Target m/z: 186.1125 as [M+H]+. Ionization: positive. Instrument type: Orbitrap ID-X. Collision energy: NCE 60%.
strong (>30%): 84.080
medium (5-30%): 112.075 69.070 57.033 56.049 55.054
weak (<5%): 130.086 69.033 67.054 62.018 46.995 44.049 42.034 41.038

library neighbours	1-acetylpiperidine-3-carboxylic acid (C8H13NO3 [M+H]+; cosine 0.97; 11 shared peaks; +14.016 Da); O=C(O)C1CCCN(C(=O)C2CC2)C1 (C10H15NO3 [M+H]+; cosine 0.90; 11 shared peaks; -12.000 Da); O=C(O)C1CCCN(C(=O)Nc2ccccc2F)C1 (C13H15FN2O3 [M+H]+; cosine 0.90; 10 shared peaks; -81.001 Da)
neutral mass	185.1052
candidate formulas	C9H15NO3 (+0.2 ppm)
formula	C9H15NO3
fragments	112.075 C6H10NO+; 84.080 C5H10N+; 56.049 C3H6N+
diagnostic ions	84.080 = tetrahydropyridinium (piperidine type)
smiles	CCC(=O)N1CCCC(C(=O)O)C1
